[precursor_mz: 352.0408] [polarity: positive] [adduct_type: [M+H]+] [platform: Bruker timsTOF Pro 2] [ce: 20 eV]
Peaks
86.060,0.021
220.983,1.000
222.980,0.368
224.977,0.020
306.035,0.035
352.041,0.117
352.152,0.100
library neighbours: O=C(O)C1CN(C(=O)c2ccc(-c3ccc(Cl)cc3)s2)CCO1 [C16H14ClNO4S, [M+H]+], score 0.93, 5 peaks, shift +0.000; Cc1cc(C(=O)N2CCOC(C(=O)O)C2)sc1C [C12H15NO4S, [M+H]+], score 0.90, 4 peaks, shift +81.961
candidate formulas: C16H14ClNO4S (+0.9 ppm), C16H15Cl2N3S (-8.1 ppm), C12H18NO5PS2 (-8.2 ppm); 118 CHNOPSFCl formulas within 10 ppm
formula: C16H14ClNO4S
fragments: 306.035 C15H13ClNO2S+; 220.983 C11H6ClOS+
neutral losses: CH2O2 (formic acid (or H2O + CO)) to 306.035
rdbe: 10
name: 4-[5-(3-chlorophenyl)thiophene-2-carbonyl]morpholine-2-carboxylic acid
smiles: O=C(O)C1CN(C(=O)c2ccc(-c3cccc(Cl)c3)s2)CCO1
